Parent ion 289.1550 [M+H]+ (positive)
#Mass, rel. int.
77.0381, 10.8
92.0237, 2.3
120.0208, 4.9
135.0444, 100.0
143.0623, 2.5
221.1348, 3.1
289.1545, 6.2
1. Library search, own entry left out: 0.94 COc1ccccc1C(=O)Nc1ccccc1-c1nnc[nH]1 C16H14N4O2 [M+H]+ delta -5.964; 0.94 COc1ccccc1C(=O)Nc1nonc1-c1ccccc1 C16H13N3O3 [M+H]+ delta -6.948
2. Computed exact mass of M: 288.1474
3. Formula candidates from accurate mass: C8H22ClFN6O2 (+0.2 ppm), C7H22FN6O3P (+0.8 ppm), C16H20N2O3 (+1.1 ppm), C14H22F2N2S (+1.9 ppm), C16H20F4 (-8.3 ppm); 20 CHNOPSFCl formulas within 10 ppm
4. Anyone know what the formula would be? C16H20N2O3
5. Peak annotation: 135.0444 C8H7O2+, 120.0208 C7H4O2+, 77.0381 C6H5+
6. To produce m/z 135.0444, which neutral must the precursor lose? C8H14N2O
7. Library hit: 1-cyclopropanecarbonyl-4-(2-methoxybenzoyl)piperazine
8. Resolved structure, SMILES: c1ccc(C(=O)N2CCN(C(=O)C3CC3)CC2)c(OC)c1
9. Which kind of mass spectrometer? Bruker timsTOF Pro 2
10. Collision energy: 20/40/60 eV combined
11. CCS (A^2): 165.2
